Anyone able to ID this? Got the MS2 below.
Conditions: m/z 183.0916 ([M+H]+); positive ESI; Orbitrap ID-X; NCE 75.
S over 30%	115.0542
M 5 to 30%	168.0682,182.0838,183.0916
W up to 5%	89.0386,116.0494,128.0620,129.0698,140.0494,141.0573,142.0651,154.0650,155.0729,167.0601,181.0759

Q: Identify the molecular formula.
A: C12H10N2
Q: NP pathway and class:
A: Alkaloids; Tryptophan alkaloids; Carboline alkaloids
Q: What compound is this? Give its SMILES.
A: Cc1nccc2c1[nH]c1ccccc12
Q: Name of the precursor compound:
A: Harman
Q: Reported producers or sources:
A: Passiflora incarnata, Tribulus terrestris, Passiflora edulis, among others
